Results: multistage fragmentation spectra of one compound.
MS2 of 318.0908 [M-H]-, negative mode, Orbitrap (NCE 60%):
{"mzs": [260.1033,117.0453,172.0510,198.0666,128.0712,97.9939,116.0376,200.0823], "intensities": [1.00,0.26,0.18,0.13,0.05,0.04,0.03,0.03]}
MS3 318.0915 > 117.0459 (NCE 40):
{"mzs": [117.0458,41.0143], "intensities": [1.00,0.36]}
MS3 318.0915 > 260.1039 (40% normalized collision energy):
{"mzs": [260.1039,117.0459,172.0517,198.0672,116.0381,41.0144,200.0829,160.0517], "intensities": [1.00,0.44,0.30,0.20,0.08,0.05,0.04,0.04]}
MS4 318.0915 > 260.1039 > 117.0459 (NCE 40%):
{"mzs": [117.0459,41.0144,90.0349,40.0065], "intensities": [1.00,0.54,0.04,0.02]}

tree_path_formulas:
C15H16N3O3S- -(C8H11NO3S)-> C7H5N2-
C15H16N3O3S- -(C2H2S)-> C13H14N3O3- -(C6H9NO3)-> C7H5N2-
Q: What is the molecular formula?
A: C15H17N3O3S
Q: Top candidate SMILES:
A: O=C(NCC1COCCO1)c1cccc(Nc2nccs2)c1
